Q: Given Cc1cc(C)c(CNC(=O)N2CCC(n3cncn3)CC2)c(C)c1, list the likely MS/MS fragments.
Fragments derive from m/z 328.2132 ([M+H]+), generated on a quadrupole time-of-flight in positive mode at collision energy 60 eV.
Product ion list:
133.1017:100 131.0856:7 118.0779:14 117.0704:15 115.0546:11 105.0703:43 103.0547:5 93.0698:5 91.0547:22 84.0811:4 79.0543:8 77.0390:7
